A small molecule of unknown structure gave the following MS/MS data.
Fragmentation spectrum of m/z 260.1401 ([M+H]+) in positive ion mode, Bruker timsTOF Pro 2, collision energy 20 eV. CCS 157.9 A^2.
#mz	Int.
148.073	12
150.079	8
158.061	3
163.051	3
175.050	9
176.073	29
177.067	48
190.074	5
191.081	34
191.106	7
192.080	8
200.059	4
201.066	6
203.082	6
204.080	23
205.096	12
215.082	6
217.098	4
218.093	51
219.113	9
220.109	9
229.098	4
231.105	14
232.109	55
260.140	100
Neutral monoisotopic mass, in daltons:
259.1321
What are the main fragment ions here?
232.109 C12H14N3O2+; 220.109 C11H14N3O2+; 218.093 C11H12N3O2+; 177.067 C9H9N2O2+; 175.050 C9H7N2O2+
Peak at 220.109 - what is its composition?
C11H14N3O2+
Observed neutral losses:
C2H4 (ethylene) to 232.109
Candidate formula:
C14H17N3O2
Proposed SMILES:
CCN(C(=O)c1cc(C)nc2onc(C)c12)C1CC1
What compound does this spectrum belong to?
N-cyclopropyl-N-ethyl-3,6-dimethyl-[1,2]oxazolo[5,4-b]pyridine-4-carboxamide
